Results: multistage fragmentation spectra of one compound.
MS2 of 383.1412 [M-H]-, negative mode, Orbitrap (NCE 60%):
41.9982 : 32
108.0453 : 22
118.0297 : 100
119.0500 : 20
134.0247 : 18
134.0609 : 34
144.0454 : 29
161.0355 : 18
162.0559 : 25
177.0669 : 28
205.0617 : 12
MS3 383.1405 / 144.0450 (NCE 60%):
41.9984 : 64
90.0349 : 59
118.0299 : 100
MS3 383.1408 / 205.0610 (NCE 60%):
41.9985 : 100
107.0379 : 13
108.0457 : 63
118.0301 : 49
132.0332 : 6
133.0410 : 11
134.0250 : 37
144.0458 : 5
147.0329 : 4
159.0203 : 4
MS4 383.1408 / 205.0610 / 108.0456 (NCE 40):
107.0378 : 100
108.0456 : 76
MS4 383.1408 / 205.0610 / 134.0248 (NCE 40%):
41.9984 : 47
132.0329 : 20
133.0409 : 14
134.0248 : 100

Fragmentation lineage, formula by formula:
C21H20FN2O4-, minus C12H14FNO3 gives C9H6NO-
C21H20FN2O4-, minus C11H11FO gives C10H9N2O3-, minus C4H3NO2 gives C6H6NO-
C21H20FN2O4-, minus C11H11FO gives C10H9N2O3-, minus C3H5NO gives C7H4NO2-
{"formula": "C21H21FN2O4", "smiles": "CC1Oc2c(cccc2C(=O)NC2(c3ccc(F)cc3)CCOCC2)NC1=O"}
